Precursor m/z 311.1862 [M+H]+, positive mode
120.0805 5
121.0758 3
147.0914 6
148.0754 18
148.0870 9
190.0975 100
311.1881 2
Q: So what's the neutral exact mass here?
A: 310.1794
Q: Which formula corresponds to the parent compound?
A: C18H22N4O
Q: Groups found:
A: urea; benzene ring; pyridine; piperazine
Q: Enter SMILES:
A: Cc1ccc(N(C)C(=O)N2CCN(c3ccccn3)CC2)cc1
Q: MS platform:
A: Orbitrap ID-X
Q: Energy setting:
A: 30% (normalized)
